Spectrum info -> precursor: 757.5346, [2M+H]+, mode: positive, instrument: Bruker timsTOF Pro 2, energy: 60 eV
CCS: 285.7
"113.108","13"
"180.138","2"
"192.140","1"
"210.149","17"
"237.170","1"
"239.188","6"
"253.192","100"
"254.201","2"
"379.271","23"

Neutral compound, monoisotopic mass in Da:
378.2631
State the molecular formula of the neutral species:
C20H34N4O3
Fragment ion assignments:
379.271 C20H35N4O3+; 253.192 C14H25N2O2+; 210.149 C12H20NO2+
Please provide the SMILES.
CC(C)(C)c1nc(CN2CCCN(C(=O)C(O)C3CCCCC3)CC2)no1
Known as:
1-{4-[(5-tert-butyl-1,2,4-oxadiazol-3-yl)methyl]-1,4-diazepan-1-yl}-2-cyclohexyl-2-hydroxyethan-1-one
